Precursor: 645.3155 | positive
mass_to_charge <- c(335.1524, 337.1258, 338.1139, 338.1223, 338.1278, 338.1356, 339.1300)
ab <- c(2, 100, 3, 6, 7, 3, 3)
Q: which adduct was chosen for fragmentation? [2M+Na]+. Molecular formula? C18H21N3O2. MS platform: Bruker timsTOF Pro 2. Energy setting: stepped 20/40 eV. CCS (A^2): 244.9.
